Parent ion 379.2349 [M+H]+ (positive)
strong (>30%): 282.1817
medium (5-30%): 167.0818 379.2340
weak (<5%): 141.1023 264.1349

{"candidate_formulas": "C17H35N2O5P (-1.9 ppm), C19H30N4O4 (+2.4 ppm), C16H31F5N2O2 (-7.8 ppm); 35 CHNOPSFCl formulas within 10 ppm", "formula": "C19H30N4O4", "fragments": "282.1817 C14H24N3O3+, 167.0818 C8H11N2O2+", "smiles": "C1(C)CN(CC2CCCN2CC(=O)NC(=O)NCc2ccco2)CC(C)O1", "name": "3-(2-{2-[(2,6-dimethylmorpholin-4-yl)methyl]pyrrolidin-1-yl}acetyl)-1-[(furan-2-yl)methyl]urea", "instrument": "Bruker timsTOF Pro 2", "collision_energy": "20 eV", "ccs": "194.3"}
